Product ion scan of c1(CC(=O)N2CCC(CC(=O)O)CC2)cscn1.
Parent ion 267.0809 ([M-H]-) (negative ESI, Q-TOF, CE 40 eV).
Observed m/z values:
mz | Intensity [%] | assignment
142.0869 | 100 | C7H12NO2-
196.0798 | 27 | 
96.9755 | 15 | 
70.9967 | 13 | 
98.0065 | 10 | C4H4NS-
139.0090 | 9 | C6H5NOS-
98.9907 | 5 | 
162.0920 | 4 | 
124.9923 | 3 | C5H3NOS-
123.9857 | 3 | C5H2NOS-
69.9876 | 2 | 
Ion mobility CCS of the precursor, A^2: 163.9
